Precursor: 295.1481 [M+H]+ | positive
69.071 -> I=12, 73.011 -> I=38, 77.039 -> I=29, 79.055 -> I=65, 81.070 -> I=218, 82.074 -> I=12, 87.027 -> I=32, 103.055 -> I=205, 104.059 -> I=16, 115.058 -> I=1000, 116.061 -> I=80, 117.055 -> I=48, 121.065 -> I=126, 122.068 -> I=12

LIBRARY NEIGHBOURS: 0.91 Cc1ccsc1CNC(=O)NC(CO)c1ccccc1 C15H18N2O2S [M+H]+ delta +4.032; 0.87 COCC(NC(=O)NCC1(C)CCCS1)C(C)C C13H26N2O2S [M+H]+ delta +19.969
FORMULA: C15H22N2O2S
DIAGNOSTIC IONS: 77.039 = phenyl
SMILES: CC1(CNC(=O)NC(CO)c2ccccc2)CCCS1
INSTRUMENT: Bruker timsTOF Pro 2
COLLISION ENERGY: 40 eV
CCS: 169.0
